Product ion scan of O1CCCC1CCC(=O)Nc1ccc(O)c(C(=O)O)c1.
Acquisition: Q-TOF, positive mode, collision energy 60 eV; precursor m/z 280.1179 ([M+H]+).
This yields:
<peaks>
136.040|6
134.024|100
108.045|24
106.029|78
85.029|29
82.029|12
81.070|25
80.050|12
80.013|23
79.055|28
78.034|27
77.038|11
</peaks>
CCS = 167.2
